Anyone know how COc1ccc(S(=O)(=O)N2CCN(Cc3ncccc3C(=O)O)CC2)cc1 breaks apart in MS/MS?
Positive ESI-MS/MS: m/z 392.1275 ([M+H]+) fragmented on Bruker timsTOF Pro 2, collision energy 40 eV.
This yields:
strong (>30%): 85.0772 [C4H9N2+] 93.0583 [C6H7N+] 136.0403 [C7H6NO2+] 137.0480 [C7H7NO2+] 165.0663 [C8H9N2O2+] 179.0822 [C9H11N2O2+] 191.0823 [C10H11N2O2+] 269.0966 [C12H17N2O3S+]
